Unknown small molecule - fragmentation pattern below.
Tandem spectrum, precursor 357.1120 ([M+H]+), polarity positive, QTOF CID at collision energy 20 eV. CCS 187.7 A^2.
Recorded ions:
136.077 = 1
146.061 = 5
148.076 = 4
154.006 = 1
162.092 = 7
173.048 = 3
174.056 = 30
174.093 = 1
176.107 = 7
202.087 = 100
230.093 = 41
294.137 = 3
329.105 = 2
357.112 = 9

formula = C18H17ClN4O2
smiles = CCOc1ccc(-n2nnc(C(=O)Nc3ccccc3Cl)c2C)cc1
